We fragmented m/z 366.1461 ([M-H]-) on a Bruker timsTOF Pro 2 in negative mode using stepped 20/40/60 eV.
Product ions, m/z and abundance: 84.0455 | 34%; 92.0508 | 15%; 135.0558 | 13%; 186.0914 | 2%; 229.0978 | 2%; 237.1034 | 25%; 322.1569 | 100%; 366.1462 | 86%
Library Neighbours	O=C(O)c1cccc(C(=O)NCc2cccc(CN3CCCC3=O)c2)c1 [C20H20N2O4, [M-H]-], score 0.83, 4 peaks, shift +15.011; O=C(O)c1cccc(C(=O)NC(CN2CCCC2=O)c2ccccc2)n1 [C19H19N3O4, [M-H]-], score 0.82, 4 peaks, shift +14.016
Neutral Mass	367.1532
Formula	C20H21N3O4
Fragments	322.1569 C19H20N3O2-, 237.1034 C15H13N2O-, 135.0558 C7H7N2O-, 92.0508 C6H6N-, 84.0455 C4H6NO-
Smiles	Cc1ncc(C(=O)O)cc1C(=O)NCc1ccc(CN2CCCC2=O)cc1
